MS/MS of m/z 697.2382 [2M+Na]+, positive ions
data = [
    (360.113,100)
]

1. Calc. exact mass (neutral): 337.1238
2. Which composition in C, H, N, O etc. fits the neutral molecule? C16H17F2N3O3
3. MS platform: Bruker timsTOF Pro 2
4. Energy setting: 20 eV
5. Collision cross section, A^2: 238.5
